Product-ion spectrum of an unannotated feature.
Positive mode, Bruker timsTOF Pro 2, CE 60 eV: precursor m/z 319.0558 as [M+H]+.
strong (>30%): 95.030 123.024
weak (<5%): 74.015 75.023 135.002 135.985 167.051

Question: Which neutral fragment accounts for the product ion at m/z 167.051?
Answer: C6H4N2OS
Question: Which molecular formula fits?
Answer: C15H11FN2O3S
Question: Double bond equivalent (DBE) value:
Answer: 11
Question: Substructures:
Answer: ester; benzene ring; thiophene; pyrimidine; aryl fluoride
Question: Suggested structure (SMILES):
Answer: O=C(OCCn1cnc2ccsc2c1=O)c1ccc(F)cc1
